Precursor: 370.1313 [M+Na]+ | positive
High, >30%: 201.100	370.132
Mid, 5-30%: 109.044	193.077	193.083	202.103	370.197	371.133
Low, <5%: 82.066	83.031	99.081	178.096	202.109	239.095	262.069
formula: C16H21N5O2S
precursor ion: C16H21N5NaO2S+
groups: amide; urea; benzene ring
name: N-methyl-4-{[methyl({[5-(propan-2-yl)-1,3,4-thiadiazol-2-yl]carbamoyl})amino]methyl}benzamide
smiles: n1nc(C(C)C)sc1NC(=O)N(C)Cc1ccc(C(=O)NC)cc1
instrument: Bruker timsTOF Pro 2
collision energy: stepped 20/40/60 eV
ccs: 185.3
